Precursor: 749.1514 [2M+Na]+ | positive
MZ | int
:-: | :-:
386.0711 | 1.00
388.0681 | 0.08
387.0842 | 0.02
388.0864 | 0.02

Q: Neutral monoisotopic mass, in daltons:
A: 363.0808
Q: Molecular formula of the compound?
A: C17H18ClN3O2S
Q: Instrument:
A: Bruker timsTOF Pro 2
Q: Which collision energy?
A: 20/40/60 eV combined
Q: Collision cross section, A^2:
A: 248.9
